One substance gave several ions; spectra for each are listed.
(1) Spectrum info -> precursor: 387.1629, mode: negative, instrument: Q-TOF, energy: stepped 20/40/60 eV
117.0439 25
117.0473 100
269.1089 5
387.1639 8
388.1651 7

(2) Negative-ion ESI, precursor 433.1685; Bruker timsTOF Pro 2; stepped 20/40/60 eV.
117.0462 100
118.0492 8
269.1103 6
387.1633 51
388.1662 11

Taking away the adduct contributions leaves 388.1702 from 387.1629 as [M-H]-, 388.1703 from 433.1685 as [M+HCOO]-.
{"formula": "C23H21FN4O", "fragments": "from the [M-H]- precursor, 117.0439 C7H5N2-", "name": "3-[2-(1H-1,3-benzodiazol-1-yl)-1-(4-fluorophenyl)ethyl]-1-benzylurea", "smiles": "O=C(NCc1ccccc1)NC(Cn1cnc2ccccc21)c1ccc(F)cc1"}
